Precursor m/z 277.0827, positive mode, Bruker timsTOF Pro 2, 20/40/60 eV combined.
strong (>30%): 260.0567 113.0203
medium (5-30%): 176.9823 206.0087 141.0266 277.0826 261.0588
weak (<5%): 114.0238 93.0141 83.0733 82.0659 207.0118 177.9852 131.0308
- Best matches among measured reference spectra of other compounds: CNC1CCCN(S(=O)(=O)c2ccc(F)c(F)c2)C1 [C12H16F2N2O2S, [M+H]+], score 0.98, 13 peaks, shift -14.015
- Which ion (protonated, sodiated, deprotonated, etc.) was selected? [M+H]+
- Molecular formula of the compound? C11H14F2N2O2S
- Fragmentation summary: 260.0567 C11H12F2NO2S+; 206.0087 C7H6F2NO2S+; 176.9823 C6H3F2O2S+; 113.0203 C6H3F2+
- Determine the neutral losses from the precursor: H3N (ammonia) to 260.0567
- Structure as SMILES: NC1CCCN(S(=O)(=O)c2ccc(F)c(F)c2)C1
- Annotated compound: 1-(3,4-difluorobenzenesulfonyl)piperidin-3-amine
